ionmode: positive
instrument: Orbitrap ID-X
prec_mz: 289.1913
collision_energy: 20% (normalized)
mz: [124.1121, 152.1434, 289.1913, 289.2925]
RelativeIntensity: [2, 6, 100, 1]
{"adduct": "[M+H]+", "formula": "C17H24N2O2", "fragments": "152.1434 C10H18N+", "smiles": "NC(=O)c1ccc(OCCCN2CC3CCCC3C2)cc1"}
